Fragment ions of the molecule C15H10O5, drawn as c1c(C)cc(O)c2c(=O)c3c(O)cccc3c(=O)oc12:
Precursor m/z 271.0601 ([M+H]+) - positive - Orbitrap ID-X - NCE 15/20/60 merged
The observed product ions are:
{"data": [[115.0544,0.06],[141.0701,0.18],[168.0573,0.02],[169.0651,0.18],[197.0600,0.16],[225.0551,0.06],[253.0495,1.00],[271.0602,0.09]]}
